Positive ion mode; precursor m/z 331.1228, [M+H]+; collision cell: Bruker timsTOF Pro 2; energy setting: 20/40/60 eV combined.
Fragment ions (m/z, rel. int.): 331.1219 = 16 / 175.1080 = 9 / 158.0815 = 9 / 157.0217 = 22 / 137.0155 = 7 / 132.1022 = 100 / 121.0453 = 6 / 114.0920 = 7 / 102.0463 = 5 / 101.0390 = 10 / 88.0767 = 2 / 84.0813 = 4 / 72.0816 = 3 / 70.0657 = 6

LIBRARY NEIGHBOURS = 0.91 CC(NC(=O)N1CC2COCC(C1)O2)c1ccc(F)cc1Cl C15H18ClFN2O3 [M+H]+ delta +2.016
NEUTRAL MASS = 330.1146
FORMULA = C15H20ClFN2O3
PRECURSOR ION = C15H21ClFN2O3+
GROUPS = alcohol, urea, benzene ring, morpholine, aryl fluoride, aryl chloride
SMILES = CC1CN(C(=O)NC(C)c2c(F)cccc2Cl)CC(CO)O1
NAME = N-[1-(2-chloro-6-fluorophenyl)ethyl]-2-(hydroxymethyl)-6-methylmorpholine-4-carboxamide
